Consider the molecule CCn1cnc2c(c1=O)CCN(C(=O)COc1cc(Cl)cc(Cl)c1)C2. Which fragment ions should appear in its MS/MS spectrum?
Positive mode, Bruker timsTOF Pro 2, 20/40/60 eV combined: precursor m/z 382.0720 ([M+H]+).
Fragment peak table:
peak 95.0613 I=3
peak 107.0376 I=2
peak 107.0612 I=7
peak 111.0003 I=3
peak 123.0564 I=7
peak 134.0480 I=9
peak 135.0554 I=4
peak 144.9619 I=3
peak 150.0668 I=19
peak 150.0784 I=3
peak 151.0869 I=4
peak 162.0794 I=4
peak 163.0869 I=3
peak 164.0824 I=3
peak 174.9715 I=5
peak 178.0983 I=45
peak 180.1140 I=4
peak 192.1136 I=9
peak 221.1163 I=5
peak 382.0725 I=100
